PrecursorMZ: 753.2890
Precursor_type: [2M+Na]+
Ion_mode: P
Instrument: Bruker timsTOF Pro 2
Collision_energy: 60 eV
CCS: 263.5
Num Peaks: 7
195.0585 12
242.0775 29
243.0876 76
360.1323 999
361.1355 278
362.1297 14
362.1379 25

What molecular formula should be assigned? C19H19N5O3
What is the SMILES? COc1ccc2c(c1)N(C(=O)C(C)n1nnc(-c3ccccc3)n1)CCO2
